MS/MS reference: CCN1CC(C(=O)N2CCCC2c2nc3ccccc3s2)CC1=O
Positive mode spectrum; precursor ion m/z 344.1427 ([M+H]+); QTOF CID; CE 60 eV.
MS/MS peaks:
tall, above 30% of base peak: 173.0304; 188.0538
medium, 5-30%: 70.0659; 109.0115; 136.0225; 148.0224; 155.0739; 186.0383
Ion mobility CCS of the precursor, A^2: 176.1
